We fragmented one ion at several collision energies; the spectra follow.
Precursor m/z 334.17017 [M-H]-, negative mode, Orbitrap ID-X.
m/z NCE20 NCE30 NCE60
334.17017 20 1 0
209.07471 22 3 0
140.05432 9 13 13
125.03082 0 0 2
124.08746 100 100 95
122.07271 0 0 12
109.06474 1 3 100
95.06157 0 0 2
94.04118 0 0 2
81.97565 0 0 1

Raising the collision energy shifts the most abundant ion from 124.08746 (C6H10N3-) to 109.06474 (C5H7N3-).
- Top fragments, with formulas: 209.07471 C10H13N2OS-, 140.05432 C7H10NS-, 124.08746 C6H10N3-, 122.07271 C6H8N3-, 109.06474 C5H7N3-
- Which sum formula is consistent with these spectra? C16H25N5OS
- Identify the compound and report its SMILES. CCc1cc(NC(=O)NC(C)c2nc(C(C)(C)C)cs2)n(C)n1
